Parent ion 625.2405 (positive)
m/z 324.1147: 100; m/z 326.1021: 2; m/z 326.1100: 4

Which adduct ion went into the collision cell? [2M+Na]+. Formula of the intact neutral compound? C16H19N3OS. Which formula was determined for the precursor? C32H38N6NaO2S2+. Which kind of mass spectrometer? Bruker timsTOF Pro 2. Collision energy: 20 eV. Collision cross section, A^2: 242.1.
